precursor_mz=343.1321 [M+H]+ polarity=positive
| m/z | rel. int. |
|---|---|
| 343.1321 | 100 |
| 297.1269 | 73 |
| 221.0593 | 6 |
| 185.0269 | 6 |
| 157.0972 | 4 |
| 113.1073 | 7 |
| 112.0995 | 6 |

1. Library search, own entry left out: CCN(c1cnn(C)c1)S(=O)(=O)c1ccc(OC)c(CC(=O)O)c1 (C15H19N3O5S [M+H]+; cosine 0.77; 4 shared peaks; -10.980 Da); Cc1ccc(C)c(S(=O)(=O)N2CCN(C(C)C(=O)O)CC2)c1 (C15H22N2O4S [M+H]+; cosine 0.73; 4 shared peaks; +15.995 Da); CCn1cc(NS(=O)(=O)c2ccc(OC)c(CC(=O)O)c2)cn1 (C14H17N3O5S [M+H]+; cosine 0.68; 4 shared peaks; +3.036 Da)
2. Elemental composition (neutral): C15H22N2O5S
3. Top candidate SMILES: C1CN(S(=O)(=O)c2ccc(OC)c(C)c2)CCCN1CC(=O)O
4. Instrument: Orbitrap ID-X
5. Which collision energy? NCE 20%
